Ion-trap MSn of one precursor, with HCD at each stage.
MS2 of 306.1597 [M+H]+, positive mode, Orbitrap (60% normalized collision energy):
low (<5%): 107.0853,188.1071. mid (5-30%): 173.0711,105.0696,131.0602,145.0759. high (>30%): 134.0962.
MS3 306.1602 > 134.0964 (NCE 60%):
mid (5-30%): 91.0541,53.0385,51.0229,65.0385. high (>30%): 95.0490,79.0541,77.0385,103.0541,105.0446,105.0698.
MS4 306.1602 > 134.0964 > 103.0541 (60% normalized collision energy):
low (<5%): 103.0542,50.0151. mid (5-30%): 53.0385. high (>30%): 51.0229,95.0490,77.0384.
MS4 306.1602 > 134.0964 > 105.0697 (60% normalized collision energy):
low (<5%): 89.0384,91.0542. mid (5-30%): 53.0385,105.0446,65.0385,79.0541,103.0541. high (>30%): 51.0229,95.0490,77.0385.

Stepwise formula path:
C19H20N3O+ -(C10H8N2O)-> C9H12N+ -(CH5N)-> C8H7+
C19H20N3O+ -(C10H8N2O)-> C9H12N+ -(CH3N)-> C8H9+
{"formula": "C19H19N3O", "smiles": "N1(c2cccc(C)c2C)CC(c2nc3ccccc3[nH]2)CC1=O"}
